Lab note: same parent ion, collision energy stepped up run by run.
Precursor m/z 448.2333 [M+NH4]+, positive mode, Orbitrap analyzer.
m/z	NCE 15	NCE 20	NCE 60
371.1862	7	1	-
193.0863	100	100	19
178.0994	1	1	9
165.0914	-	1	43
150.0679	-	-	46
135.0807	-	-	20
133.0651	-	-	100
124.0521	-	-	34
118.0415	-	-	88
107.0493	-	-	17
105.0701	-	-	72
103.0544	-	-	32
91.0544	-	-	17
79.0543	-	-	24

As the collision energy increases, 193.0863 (C11H13O3+) gives way to 133.0651 (C9H9O+) as the dominant ion.
Fragments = 193.0863 C11H13O3+; 165.0914 C10H13O2+; 150.0679 C9H10O2+; 135.0807 C9H11O+; 133.0651 C9H9O+; 124.0521 C7H8O2+; 118.0415 C8H6O+; 107.0493 C7H7O+
Formula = C24H30O7
Np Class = Shikimates and Phenylpropanoids; Lignans; Neolignans
Smiles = C=CCc1cc(OC)c(OC(C)C(OC(C)=O)c2ccc(OC)c(OC)c2)c(OC)c1
Name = Maceneolignan H
